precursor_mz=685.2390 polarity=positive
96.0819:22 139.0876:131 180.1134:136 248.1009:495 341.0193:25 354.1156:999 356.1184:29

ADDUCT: [2M+Na]+
NEUTRAL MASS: 331.1256
FORMULA: C13H16F3N5O2
FRAGMENTS: 180.1134 C9H14N3O+
SMILES: Cc1nc(CN2CCCCC2c2nnc(CC(F)(F)F)o2)no1
INSTRUMENT: Bruker timsTOF Pro 2
COLLISION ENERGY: stepped 20/40/60 eV
CCS: 238.9
